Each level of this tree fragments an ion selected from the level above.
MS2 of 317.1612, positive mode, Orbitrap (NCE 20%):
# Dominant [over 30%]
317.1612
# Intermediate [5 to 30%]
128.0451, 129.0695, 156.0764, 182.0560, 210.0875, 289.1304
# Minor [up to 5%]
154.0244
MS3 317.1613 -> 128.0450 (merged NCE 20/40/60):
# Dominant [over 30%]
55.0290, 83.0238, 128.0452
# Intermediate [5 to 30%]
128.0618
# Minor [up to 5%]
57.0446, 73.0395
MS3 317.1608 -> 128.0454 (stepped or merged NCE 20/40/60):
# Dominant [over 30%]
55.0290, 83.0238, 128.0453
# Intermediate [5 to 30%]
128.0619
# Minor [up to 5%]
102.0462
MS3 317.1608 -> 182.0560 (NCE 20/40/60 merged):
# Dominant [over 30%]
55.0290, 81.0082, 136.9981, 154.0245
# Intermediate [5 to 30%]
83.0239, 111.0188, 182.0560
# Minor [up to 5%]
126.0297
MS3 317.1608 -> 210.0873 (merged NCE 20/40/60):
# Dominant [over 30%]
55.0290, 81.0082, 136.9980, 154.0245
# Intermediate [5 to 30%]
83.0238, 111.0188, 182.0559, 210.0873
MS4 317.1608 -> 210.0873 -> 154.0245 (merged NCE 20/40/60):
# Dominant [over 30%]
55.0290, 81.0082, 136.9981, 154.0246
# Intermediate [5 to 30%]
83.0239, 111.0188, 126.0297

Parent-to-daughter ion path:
C16H21N4O3+ -(C9H13N)-> C7H8N3O3+
C16H21N4O3+ -(C7H9N)-> C9H12N3O3+ -(C4H8)-> C5H4N3O3+
1. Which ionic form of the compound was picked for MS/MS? [M+H]+
2. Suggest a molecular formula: C16H20N4O3
3. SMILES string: CCOc1ncc(NC(=O)Nc2ccccc2C)c(OCC)n1
